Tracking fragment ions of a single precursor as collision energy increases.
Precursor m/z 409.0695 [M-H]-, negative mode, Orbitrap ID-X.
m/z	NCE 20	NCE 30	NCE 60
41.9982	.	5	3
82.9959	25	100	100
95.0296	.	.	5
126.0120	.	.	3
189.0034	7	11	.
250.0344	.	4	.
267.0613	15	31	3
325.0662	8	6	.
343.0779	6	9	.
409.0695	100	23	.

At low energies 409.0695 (C18H18FN2O4S2-) dominates the spectrum; 82.9959 (C4H3S-) does so at high energies.
1. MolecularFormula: C18H19FN2O4S2
2. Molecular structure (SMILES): COc1ccc(F)cc1S(=O)(=O)N1CC2CC1CC2NC(=O)c1cccs1
